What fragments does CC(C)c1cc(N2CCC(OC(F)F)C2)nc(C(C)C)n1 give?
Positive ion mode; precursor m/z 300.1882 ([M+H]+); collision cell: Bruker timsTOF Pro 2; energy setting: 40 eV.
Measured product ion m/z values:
**major (30-100%)** 300.1885 [C15H24F2N3O+]	232.1816	192.1504
**moderate (5-30%)** 285.1647 [C14H21F2N3O+]	284.1581 [C14H20F2N3O+]	218.1657 [C13H20N3+]	217.1585	216.1504
**minor (0-5%)** 270.1421 [C13H18F2N3O+]	257.1346 [C12H17F2N3O+]	205.1584	190.1345
Ion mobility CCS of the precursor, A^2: 173.6
